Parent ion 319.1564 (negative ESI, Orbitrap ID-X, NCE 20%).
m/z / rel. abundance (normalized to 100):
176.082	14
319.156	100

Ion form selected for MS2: [M-H]-
Which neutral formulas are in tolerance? C19H20N4O (-0.1 ppm), C11H21F5N4O (+0.4 ppm), C15H25FO6 (+0.5 ppm), C19H28S2 (+1.4 ppm), C13H25ClF4N2 (-1.8 ppm); 15 CHNOPSFCl formulas within 5 ppm
Which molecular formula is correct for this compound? C19H20N4O
Assign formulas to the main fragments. 176.082 C9H10N3O-
What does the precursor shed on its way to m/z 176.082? C10H9N
Functional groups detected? amide, benzene ring, indole, pyrimidine
Structure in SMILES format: c12ncnc(C(=O)NCCc3c[nH]c4ccccc34)c1CCCC2
